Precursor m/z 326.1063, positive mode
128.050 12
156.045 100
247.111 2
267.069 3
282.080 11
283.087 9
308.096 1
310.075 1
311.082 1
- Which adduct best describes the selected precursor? [M+H]+
- Which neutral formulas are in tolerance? C18H16ClN3O (+2.6 ppm), C12H18ClF2N3O3 (-4.5 ppm), C13H22ClFNO3P (-6.0 ppm), C14H22Cl2FNO2 (-6.6 ppm), C9H19ClF3N3O4 (-8.0 ppm); 58 CHNOPSFCl formulas within 10 ppm
- Neutral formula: C18H16ClN3O
- Assign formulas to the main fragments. 282.080 C16H13ClN3+; 156.045 C10H6NO+; 128.050 C9H6N+
- Inferred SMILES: CN(C)c1cc(NC(=O)c2cccc3cccnc23)ccc1Cl
- MS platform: Bruker timsTOF Pro 2
- Collision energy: 40 eV
- CCS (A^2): 178.7
